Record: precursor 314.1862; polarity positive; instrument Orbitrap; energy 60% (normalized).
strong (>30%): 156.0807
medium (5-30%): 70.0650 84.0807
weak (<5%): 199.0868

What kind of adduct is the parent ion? [M+H]+
Formula: C18H23N3O2
Functional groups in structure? methoxy, urea, benzene ring, pyridine, piperidine
What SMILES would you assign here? COC1CCN(C(=O)NCCc2cccc3cccnc23)CC1
